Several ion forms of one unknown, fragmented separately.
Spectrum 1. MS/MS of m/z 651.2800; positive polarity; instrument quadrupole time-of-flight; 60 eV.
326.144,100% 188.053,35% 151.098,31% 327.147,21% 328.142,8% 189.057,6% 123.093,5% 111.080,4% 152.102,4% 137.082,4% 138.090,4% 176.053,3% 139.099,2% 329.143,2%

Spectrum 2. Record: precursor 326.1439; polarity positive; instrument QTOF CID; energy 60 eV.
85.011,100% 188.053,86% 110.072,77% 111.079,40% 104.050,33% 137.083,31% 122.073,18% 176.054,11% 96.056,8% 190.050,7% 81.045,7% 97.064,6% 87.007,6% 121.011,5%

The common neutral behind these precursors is 325.1364 from 651.2800 as [2M+H]+; 325.1366 from 326.1439 as [M+H]+.
Suggest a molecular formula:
C17H19N5S
Which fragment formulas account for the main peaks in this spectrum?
from the [2M+H]+ precursor, 326.144 C17H20N5S+, 188.053 C11H10NS+, 151.098 C7H11N4+, 137.082 C6H9N4+, 111.080 C5H9N3+
Give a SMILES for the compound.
Cc1nc(-c2ccccc2)sc1CN1CCn2c(C)nnc2C1
